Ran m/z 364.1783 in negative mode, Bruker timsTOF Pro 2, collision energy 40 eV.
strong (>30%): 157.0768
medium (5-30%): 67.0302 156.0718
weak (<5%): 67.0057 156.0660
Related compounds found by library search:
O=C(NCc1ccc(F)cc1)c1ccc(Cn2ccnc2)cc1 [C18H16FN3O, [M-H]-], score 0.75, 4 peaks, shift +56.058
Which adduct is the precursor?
[M-H]-
Calculate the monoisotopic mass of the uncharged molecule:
365.1852
Candidate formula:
C20H23N5O2
Which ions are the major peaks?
157.0768 C10H9N2-; 156.0718 C10H8N2-; 67.0302 C3H3N2-
2D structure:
C(C(=O)NC1CC(Cn2ccnc2)CC1O)c1ccc(-n2ccnc2)cc1
